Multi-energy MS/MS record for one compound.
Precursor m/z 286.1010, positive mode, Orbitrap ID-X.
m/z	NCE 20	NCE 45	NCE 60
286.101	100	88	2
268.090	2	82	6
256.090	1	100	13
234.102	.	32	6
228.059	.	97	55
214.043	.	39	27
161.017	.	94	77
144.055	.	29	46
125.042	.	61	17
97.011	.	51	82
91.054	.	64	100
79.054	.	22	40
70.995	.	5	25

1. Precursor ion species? [M+H]+
2. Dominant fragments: 268.090 C15H14N3S+, 256.090 C14H14N3S+, 228.059 C12H10N3S+, 214.043 C11H8N3S+
3. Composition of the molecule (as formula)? C15H15N3OS
4. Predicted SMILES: c1ccc2c(-c3nc(C4CCOCC4)cs3)n[nH]c2c1
